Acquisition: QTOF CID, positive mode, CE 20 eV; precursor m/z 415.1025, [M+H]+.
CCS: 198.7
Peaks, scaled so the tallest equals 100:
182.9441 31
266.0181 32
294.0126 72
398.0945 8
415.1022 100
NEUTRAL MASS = 414.0943
FORMULA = C21H23BrN2O2
FRAGMENTS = 294.0126 C13H13BrNO2+; 266.0181 C12H13BrNO+; 182.9441 C7H4BrO+
SMILES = C1(C(=O)Nc2ccc(CC)cc2)CCN(C(=O)c2ccc(Br)cc2)CC1
